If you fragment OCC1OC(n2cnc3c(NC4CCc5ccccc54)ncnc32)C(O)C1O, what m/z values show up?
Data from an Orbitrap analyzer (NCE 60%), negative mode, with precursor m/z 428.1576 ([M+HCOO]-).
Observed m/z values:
44.998 (44), 133.039 (100, C5H3N5-), 134.047 (36, C5H4N5-), 250.109 (74)
